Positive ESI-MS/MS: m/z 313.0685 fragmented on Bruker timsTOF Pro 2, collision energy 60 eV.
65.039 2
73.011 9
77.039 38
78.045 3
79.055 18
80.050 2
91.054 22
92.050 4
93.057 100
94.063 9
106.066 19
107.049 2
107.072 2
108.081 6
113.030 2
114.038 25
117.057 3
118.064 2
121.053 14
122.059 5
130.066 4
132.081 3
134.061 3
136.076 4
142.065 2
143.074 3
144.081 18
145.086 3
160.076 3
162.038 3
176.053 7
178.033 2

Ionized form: [M+H]+. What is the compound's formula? C13H16N2O3S2. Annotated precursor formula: C13H17N2O3S2+. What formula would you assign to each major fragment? 121.053 C7H7NO+, 114.038 C5H8NS+, 108.081 C7H10N+, 106.066 C7H8N+, 93.057 C6H7N+, 91.054 C7H7+, 79.055 C6H7+, 77.039 C6H5+. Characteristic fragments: 77.039 = phenyl. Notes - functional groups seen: methoxy, aniline nitrogen, sulfonamide, benzene ring, thiazole. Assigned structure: COc1cc(C)ccc1NS(=O)(=O)c1sc(C)nc1C.
